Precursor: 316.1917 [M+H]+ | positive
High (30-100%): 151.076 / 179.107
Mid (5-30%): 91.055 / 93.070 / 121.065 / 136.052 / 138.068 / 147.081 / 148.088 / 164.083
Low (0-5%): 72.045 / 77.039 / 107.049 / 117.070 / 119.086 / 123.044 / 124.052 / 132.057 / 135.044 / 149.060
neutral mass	315.1834
candidate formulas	C19H25NO3 (+3.1 ppm), C13H27F2NO5 (-4.1 ppm), C9H23F2N7O3 (+4.4 ppm), C13H26N5O2P (+6.4 ppm), C16H29NO3S (-7.6 ppm); 17 CHNOPSFCl formulas within 10 ppm
formula	C19H25NO3
fragments	179.107 C11H15O2+; 164.083 C10H12O2+; 151.076 C9H11O2+
rdbe	8
name	N-[1-(3,4-dimethoxyphenyl)propan-2-yl]bicyclo[2.2.1]hept-5-ene-2-carboxamide
smiles	COc1ccc(CC(C)NC(=O)C2CC3C=CC2C3)cc1OC
instrument	Bruker timsTOF Pro 2
collision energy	40 eV
ccs	174.9
